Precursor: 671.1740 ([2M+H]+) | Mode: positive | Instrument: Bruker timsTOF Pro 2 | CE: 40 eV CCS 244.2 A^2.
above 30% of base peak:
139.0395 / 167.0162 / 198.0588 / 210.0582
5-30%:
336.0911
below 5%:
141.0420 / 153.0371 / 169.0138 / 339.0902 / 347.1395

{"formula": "C16H17NO5S", "smiles": "Cc1oc(CN(C)C(=O)c2cc3c(s2)CCOC3)cc1C(=O)O"}
